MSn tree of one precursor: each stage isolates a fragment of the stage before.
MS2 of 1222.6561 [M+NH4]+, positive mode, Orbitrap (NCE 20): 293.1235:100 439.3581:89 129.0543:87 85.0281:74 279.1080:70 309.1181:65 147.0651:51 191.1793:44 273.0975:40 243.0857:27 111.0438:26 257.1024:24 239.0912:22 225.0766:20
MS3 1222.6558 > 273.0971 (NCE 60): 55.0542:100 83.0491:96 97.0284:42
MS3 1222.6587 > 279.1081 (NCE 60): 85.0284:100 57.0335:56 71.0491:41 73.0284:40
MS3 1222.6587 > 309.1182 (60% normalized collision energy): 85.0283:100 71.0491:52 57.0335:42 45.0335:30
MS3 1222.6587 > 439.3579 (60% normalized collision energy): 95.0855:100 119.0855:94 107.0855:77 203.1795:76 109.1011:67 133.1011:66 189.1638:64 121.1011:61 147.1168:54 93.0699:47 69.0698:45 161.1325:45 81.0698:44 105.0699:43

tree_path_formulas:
C59H100NO25+ -(C47H83NO18)-> C12H17O7+
C59H100NO25+ -(C48H81NO17)-> C11H19O8+
C59H100NO25+ -(C47H79NO16)-> C12H21O9+
Elemental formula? C59H96O25
SMILES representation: CC1OC(OC2C(CO)OC(OC(=O)C34CCC(C)(C)CC3C3=CCC5C6(C)CCC(OC7OCC(O)C(O)C7OC7OC(CO)C(O)C(O)C7OC7OC(C)C(O)C(O)C7O)C(C)(C)C6CCC5(C)C3(C)CC4)C(O)C2O)C(O)C(O)C1O
